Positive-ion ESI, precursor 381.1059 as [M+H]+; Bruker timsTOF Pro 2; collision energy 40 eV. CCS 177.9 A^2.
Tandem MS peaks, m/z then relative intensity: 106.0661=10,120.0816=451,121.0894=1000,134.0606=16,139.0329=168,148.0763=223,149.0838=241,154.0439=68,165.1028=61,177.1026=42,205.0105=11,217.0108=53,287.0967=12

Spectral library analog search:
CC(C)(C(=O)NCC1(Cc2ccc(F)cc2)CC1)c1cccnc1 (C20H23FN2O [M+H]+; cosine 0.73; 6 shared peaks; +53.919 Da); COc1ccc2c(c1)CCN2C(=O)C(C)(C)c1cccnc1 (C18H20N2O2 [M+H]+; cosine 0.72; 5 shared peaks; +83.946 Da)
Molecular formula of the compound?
C16H20N4O3S2
Top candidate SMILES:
CN(C)c1cccc(C(=O)N2CCc3nc(NS(C)(=O)=O)sc3C2)c1
